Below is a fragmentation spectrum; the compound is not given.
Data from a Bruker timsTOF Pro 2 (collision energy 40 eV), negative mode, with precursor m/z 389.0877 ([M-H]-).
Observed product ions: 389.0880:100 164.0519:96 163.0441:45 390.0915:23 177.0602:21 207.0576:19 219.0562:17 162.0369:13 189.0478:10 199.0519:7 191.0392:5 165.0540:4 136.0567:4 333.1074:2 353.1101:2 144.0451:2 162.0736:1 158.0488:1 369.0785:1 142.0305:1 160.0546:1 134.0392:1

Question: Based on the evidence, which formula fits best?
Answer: C20H17ClF2N2O2
Question: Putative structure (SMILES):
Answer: O=C1CCc2cc(C(=O)NCC3(c4ccc(F)cc4Cl)CC3)c(F)cc2N1
